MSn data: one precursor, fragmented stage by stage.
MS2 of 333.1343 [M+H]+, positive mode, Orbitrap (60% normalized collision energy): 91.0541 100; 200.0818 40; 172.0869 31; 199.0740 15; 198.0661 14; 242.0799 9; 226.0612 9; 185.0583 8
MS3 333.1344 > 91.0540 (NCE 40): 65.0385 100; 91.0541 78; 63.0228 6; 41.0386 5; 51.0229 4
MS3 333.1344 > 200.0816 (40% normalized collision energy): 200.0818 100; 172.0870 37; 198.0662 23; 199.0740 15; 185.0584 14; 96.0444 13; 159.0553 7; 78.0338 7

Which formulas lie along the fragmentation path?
C19H17N4O2+ -(C12H10N4O2)-> C7H7+
C19H17N4O2+ -(C8H7NO)-> C11H10N3O+
Neutral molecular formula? C19H16N4O2. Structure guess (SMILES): Cn1c(C(=O)NCc2ccccc2)cc2c(=O)n3ccccc3nc21.
